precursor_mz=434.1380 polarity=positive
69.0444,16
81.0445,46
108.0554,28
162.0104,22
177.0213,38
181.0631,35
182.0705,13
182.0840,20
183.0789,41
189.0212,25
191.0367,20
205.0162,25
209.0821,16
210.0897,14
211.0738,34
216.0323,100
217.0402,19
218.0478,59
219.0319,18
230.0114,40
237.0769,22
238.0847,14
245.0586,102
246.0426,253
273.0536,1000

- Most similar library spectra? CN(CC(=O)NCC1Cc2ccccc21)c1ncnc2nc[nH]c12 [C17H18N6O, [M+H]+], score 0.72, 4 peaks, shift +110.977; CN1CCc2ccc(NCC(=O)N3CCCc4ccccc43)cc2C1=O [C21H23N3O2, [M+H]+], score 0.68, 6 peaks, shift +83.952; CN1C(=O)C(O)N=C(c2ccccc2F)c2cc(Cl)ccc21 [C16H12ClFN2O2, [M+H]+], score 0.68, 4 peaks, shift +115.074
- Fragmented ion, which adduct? [M+H]+
- Top-ranked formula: C23H20ClN5O2
- formula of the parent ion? C23H21ClN5O2+
- Can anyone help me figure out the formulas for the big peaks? 273.0536 C13H10ClN4O+, 245.0586 C12H10ClN4+, 230.0114 C11H5ClN3O+
- Any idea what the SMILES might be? Cc1nn(CC(=O)N2CCCc3ccccc32)c(=O)c2c1cnn2-c1cccc(Cl)c1
- Instrument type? Orbitrap ID-X
- CE: NCE 60%
